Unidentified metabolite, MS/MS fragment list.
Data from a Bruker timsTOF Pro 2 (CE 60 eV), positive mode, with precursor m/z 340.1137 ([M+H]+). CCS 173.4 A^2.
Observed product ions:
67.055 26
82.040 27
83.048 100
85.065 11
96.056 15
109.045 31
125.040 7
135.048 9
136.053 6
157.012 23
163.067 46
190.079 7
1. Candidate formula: C15H18FN3O3S
2. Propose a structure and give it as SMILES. S(=O)(=O)(Nc1ccnn1C1CCCOC1)c1ccc(C)cc1F
3. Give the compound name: 2-fluoro-4-methyl-N-[1-(oxan-3-yl)-1H-pyrazol-5-yl]benzene-1-sulfonamide
